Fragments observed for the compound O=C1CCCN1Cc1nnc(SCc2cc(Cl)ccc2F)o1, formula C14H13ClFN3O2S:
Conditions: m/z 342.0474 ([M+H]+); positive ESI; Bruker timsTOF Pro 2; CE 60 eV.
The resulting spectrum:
| m/z | rel. int. |
|---|---|
| 83.030 | 27 |
| 98.061 | 23 |
| 107.030 | 191 |
| 108.038 | 108 |
| 116.991 | 67 |
| 143.006 | 999 |
CCS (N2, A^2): 177.5
